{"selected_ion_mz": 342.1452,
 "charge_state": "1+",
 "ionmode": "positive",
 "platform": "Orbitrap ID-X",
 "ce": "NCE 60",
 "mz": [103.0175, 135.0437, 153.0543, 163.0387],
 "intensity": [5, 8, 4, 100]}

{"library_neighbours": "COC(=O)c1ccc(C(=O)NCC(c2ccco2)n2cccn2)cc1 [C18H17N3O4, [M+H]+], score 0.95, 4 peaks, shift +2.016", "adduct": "[M+H]+", "formula": "C18H19N3O4", "precursor_ion": "C18H20N3O4+", "fragments": "163.0387 C9H7O3+, 135.0437 C8H7O2+, 103.0175 C7H3O+", "smiles": "COC(=O)c1ccc(C(=O)N2CCCC(Oc3ncccn3)C2)cc1"}
